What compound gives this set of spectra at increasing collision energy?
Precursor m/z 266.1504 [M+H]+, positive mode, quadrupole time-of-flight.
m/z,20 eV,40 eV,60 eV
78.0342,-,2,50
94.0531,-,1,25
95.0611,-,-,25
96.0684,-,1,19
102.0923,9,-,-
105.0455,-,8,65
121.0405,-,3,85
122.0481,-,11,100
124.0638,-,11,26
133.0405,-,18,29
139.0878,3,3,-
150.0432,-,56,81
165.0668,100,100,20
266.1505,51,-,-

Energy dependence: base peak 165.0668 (C8H9N2O2+) at low CE -> 122.0481 (C6H6N2O+) at high CE.
- Interpreted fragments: 165.0668 C8H9N2O2+; 150.0432 C7H6N2O2+; 133.0405 C7H5N2O+; 124.0638 C6H8N2O+; 122.0481 C6H6N2O+; 121.0405 C6H5N2O+; 105.0455 C6H5N2+; 96.0684 C5H8N2+
- MolecularFormula: C13H19N3O3
- Please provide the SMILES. COc1ccc(NC(=O)NCC2CCCO2)c(C)n1
